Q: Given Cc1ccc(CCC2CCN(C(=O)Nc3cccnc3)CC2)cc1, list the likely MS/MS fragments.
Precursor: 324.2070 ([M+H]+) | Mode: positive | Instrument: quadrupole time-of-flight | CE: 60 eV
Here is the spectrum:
78.0343 ... 7%; 93.0449 ... 4%; 94.0289 ... 4%; 105.0702 ... 7%; 121.0401 ... 100%
CCS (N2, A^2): 194.7
